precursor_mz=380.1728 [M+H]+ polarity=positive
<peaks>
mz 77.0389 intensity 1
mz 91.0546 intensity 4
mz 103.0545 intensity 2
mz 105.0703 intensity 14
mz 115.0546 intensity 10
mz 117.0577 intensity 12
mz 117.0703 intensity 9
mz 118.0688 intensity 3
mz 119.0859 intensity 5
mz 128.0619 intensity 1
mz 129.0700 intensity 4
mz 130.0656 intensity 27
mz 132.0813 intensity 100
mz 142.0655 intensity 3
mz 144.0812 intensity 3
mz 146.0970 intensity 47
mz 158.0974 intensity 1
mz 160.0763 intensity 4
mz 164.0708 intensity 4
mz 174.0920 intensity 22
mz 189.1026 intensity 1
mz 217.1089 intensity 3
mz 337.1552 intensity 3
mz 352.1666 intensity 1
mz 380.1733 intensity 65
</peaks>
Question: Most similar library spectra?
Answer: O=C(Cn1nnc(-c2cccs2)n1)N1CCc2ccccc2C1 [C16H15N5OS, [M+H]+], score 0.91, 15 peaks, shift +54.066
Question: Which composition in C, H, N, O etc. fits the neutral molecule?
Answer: C20H21N5O3
Question: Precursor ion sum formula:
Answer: C20H22N5O3+
Question: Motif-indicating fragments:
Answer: 91.0546 = benzyl/tropylium
Question: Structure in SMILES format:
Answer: COc1ccc(-c2nnn(CC(=O)N3CCc4ccccc4C3)n2)cc1OC
Question: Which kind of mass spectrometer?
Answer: Bruker timsTOF Pro 2
Question: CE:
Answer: stepped 20/40/60 eV
Question: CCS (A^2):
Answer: 201.6
